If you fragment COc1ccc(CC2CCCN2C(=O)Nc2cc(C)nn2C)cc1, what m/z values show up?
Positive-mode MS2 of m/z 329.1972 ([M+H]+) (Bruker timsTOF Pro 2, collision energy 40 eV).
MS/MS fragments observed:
above 30% of base peak:
138.067 [C6H8N3O+]
5-30%:
121.065 [C8H9O+]	175.112 [C12H15O+]	218.118 [C13H16NO2+]
below 5%:
110.071 [C5H8N3+]	147.081 [C10H11O+]	192.139 [C12H18NO+]
